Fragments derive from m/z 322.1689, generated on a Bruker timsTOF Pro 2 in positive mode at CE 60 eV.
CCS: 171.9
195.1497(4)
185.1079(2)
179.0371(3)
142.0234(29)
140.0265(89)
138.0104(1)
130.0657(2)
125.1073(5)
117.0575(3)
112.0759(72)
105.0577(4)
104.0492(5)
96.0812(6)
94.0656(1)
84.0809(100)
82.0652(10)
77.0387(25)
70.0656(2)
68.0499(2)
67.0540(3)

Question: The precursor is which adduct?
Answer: [M+H]+
Question: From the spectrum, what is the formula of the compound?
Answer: C17H24ClN3O
Question: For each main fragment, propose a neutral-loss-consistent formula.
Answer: 140.0265 C7H7ClN+; 112.0759 C6H10NO+; 84.0809 C5H10N+
Question: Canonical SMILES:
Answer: O=C(CNc1ccccc1Cl)N1CCCC1CN1CCCC1
